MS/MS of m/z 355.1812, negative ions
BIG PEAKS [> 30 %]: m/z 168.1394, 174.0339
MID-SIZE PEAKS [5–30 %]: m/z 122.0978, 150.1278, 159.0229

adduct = [M-H]-
neutral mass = 356.1882
formula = C16H28N4O3S
fragments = 174.0339 C5H8N3O2S-; 168.1394 C10H18NO-; 122.0978 C8H12N-
rdbe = 5
groups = amide, sulfonamide, imidazole
name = N-(2-cyclohexylethyl)-3-(1,2-dimethyl-1H-imidazole-4-sulfonamido)propanamide
smiles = Cc1nc(S(=O)(=O)NCCC(=O)NCCC2CCCCC2)cn1C
instrument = Bruker timsTOF Pro 2
collision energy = 40 eV
ccs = 188.7
